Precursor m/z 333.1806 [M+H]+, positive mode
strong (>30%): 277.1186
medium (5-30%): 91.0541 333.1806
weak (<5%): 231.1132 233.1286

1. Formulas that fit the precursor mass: C18H24N2O4 (-0.9 ppm), C18H30ClFS (-2.3 ppm), C11H21FN8O3 (+3.8 ppm), C8H26Cl2N10 (+4.3 ppm); 21 CHNOPSFCl formulas within 5 ppm
2. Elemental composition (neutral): C18H24N2O4
3. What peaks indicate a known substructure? 91.0541 = benzyl/tropylium
4. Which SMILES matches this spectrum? CC(C)(C)OC(=O)N1CC2CC1C(C(=O)O)N2Cc1ccccc1
5. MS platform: Orbitrap ID-X
6. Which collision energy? NCE 20%
